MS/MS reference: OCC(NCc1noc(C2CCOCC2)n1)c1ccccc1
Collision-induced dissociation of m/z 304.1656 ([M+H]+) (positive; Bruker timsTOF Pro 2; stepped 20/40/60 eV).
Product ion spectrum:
strong (>30%): 77.039 [C6H5+] 103.054 [C8H7+] 121.065 [C8H9O+] 184.109 [C8H14N3O2+]
medium (5-30%): 79.054 [C6H7+] 91.054 [C7H7+] 304.166 [C16H22N3O3+]
weak (<5%): 150.091 [C9H12NO+]
